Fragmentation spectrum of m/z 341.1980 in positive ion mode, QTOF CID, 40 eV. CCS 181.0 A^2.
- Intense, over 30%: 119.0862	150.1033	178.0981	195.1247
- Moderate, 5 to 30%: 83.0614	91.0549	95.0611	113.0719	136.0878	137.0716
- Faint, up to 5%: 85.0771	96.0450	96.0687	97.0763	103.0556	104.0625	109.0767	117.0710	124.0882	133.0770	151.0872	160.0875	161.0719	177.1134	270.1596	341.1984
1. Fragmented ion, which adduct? [M+H]+
2. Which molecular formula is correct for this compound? C19H24N4O2
3. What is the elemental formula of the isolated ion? C19H25N4O2+
4. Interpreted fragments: 195.1247 C9H15N4O+, 178.0981 C9H12N3O+, 150.1033 C8H12N3+, 119.0862 C9H11+, 83.0614 C4H7N2+
5. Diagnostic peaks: 91.0549 = benzyl/tropylium
6. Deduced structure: CCc1ccc(CC(=O)NC2CCC(=O)NC2c2cncn2C)cc1
